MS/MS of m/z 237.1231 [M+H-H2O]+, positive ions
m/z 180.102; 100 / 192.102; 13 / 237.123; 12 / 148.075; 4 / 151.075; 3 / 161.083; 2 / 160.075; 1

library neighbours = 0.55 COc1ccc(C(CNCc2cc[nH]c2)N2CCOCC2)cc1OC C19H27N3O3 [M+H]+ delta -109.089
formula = C12H18N2O4
fragments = 192.102 C11H14NO2+, 180.102 C10H14NO2+, 148.075 C9H10NO+
class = Methoxybenzenes
groups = amide; alcohol; methoxy; primary amine; benzene ring
name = midodrine
smiles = COc1ccc(OC)c(C(O)CNC(=O)CN)c1
instrument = Orbitrap ID-X
collision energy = NCE 20%
